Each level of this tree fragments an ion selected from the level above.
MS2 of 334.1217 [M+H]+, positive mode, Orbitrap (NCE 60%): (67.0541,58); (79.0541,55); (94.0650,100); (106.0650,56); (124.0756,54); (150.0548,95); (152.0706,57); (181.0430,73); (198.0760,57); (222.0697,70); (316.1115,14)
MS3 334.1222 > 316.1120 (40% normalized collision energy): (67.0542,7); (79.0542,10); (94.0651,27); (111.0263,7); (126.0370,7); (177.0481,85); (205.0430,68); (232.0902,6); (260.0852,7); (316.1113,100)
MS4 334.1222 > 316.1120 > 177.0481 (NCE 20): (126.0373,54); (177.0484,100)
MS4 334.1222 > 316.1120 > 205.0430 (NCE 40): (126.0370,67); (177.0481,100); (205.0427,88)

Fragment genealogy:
C16H20N3O3S+ -(H2O)-> C16H18N3O2S+
Deduce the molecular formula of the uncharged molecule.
C16H19N3O3S
What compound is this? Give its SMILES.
O=C(Nc1nc2c(s1)CCCC2)c1coc(C2CCOCC2)n1
